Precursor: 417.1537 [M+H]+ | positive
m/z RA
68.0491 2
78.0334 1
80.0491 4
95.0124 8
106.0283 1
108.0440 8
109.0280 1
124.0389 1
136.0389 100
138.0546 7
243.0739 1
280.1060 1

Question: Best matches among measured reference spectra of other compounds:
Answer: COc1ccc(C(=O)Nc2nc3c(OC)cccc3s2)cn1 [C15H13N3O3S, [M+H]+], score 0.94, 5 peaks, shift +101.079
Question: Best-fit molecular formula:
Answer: C21H19F3N4O2
Question: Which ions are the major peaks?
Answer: 138.0546 C7H8NO2+, 136.0389 C7H6NO2+, 108.0440 C6H6NO+, 80.0491 C5H6N+
Question: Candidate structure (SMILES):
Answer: COc1ccc(C(=O)N2CCCn3nc(-c4ccc(C(F)(F)F)cc4)cc3C2)cn1
Question: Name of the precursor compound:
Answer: 2-METHOXY-5-{2-[4-(TRIFLUOROMETHYL)PHENYL]-4H,5H,6H,7H,8H-PYRAZOLO[1,5-A][1,4]DIAZEPINE-5-CARBONYL}PYRIDINE
Question: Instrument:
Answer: Orbitrap ID-X
Question: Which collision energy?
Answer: 60% (normalized)
